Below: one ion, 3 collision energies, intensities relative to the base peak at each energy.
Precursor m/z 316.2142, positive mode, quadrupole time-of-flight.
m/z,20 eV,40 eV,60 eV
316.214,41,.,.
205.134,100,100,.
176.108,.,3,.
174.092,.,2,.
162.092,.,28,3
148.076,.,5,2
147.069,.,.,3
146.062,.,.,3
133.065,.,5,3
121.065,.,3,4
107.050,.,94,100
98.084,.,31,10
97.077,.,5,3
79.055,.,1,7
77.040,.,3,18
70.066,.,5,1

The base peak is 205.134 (C12H17N2O+) when the collision energy is low and 107.050 (C7H7O+) when it is high.
Which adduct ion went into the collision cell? [M+H]+
Product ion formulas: 205.134 C12H17N2O+; 162.092 C10H12NO+; 107.050 C7H7O+; 98.084 C5H10N2+; 77.040 C6H5+
Suggest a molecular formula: C17H25N5O
Structure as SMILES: CCc1nnc(CN2CCN(Cc3cccc(O)c3)CC2)n1C
What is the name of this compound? 3-({4-[(5-ethyl-4-methyl-4H-1,2,4-triazol-3-yl)methyl]piperazin-1-yl}methyl)phenol
